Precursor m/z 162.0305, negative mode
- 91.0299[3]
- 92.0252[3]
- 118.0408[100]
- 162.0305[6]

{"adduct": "[M-H]-", "formula": "C7H5N3O2", "precursor_ion": "C7H4N3O2-", "fragments": "118.0408 C6H4N3-", "groups": "carboxylic acid, pyrimidine", "name": "7H-PYRROLO[2,3-D]PYRIMIDINE-4-CARBOXYLIC ACID", "smiles": "O=C(O)c1ncnc2[nH]ccc12", "instrument": "Orbitrap ID-X, MSn scans merged into one pseudo-MS2", "collision_energy": "NCE 15/20/40/60 merged"}
